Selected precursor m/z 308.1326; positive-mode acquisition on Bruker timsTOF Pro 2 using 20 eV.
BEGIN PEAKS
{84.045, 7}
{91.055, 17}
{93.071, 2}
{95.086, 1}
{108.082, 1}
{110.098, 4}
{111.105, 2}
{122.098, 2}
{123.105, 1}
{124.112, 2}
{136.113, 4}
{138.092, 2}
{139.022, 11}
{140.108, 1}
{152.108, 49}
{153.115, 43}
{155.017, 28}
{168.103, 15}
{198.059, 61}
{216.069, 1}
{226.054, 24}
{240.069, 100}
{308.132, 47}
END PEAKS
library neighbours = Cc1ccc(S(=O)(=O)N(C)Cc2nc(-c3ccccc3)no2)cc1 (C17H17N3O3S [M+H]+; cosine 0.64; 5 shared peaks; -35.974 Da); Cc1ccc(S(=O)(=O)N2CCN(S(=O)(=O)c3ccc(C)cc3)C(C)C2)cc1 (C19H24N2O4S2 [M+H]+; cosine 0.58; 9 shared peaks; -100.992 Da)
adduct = [M+H-CH3OH]+
formula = C17H25NO4S
precursor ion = C16H22NO3S+
groups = methoxy; sulfonamide; benzene ring; morpholine
smiles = C1CC(OC)C(C2COCCN2S(=O)(=O)c2ccccc2C)C1
